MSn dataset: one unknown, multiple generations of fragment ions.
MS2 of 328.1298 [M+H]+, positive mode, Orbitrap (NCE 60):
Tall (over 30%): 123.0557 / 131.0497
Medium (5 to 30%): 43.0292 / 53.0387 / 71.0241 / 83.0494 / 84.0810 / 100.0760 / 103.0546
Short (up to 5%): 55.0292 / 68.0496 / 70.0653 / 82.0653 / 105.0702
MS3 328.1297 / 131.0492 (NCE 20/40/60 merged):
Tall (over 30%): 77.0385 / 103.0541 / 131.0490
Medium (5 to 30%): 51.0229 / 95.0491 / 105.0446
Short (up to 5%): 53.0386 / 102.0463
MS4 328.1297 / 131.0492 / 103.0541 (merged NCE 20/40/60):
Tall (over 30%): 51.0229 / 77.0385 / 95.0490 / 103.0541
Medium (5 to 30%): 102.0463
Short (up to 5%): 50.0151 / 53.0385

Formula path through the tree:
C17H18N3O4+, minus C8H11N3O3 gives C9H7O+, minus CO gives C8H7+
FORMULA	C17H17N3O4
SMILES	O=C(Cc1coc2ccccc12)NC1(c2ncon2)CCOCC1
